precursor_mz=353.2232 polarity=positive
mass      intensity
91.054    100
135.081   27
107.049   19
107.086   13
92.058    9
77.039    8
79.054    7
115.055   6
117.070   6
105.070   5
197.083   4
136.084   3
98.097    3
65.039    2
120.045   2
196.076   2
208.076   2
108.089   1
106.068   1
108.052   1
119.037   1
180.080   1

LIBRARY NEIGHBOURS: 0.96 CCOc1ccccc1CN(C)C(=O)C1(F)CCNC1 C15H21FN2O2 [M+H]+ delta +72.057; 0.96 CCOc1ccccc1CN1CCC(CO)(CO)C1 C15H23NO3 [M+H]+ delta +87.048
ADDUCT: [M+H]+
CANDIDATE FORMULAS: C17H31F3N2S (-0.2 ppm), C22H28N2O2 (+2.4 ppm), C15H33FN4S2 (+8.1 ppm), C12H32N8S2 (-9.1 ppm); 30 CHNOPSFCl formulas within 10 ppm
FORMULA: C22H28N2O2
PRECURSOR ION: C22H29N2O2+
FRAGMENTS: 135.081 C9H11O+, 107.086 C8H11+, 107.049 C7H7O+, 91.054 C7H7+, 77.039 C6H5+
RDBE: 10
NAME: 4-(azepane-1-carbonyl)-N-[(2-ethoxyphenyl)methyl]aniline
SMILES: O=C(c1ccc(NCc2ccccc2OCC)cc1)N1CCCCCC1
INSTRUMENT: Bruker timsTOF Pro 2
COLLISION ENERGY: 60 eV
CCS: 195.7
